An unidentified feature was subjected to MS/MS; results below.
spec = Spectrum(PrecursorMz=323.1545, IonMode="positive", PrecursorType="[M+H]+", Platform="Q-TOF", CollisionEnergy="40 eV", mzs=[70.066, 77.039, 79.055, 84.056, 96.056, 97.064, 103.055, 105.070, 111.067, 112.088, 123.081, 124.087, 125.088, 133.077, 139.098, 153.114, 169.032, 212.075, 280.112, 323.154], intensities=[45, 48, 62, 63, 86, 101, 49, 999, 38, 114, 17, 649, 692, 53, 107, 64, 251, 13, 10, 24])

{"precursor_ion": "C15H23N4O2S+", "formula": "C15H22N4O2S", "rdbe": "7", "groups": "sulfonamide, benzene ring", "smiles": "CCn1c(C)nnc1CN(C)S(=O)(=O)c1ccc(C)c(C)c1"}
